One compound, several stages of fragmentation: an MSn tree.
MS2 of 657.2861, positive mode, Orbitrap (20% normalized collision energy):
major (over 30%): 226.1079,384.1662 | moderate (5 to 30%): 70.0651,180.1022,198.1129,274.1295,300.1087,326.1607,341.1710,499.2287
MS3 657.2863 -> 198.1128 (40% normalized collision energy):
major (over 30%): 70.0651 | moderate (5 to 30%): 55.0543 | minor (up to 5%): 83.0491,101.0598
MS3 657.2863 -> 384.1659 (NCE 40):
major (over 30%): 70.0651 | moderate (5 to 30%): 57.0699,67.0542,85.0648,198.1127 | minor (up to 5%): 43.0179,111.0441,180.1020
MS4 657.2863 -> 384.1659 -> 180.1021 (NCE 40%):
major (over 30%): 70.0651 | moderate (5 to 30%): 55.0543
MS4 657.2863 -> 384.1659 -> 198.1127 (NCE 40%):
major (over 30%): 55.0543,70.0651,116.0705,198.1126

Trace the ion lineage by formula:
C30H45N2O14+ -(C20H29NO11)-> C10H16NO3+
C30H45N2O14+ -(C12H19NO6)-> C18H26NO8+ -(C8H12O6)-> C10H14NO2+
C30H45N2O14+ -(C12H19NO6)-> C18H26NO8+ -(C8H10O5)-> C10H16NO3+
ADDUCT	[M+H]+
FORMULA	C30H44N2O14
SMILES	O=C(OCOC(=O)C1CCCN1C(=O)CCCCC(=O)N1CCCC1C(=O)OCOC(=O)OC1CCOCC1)OC1CCOCC1
NAME	amyloid P-IN-1
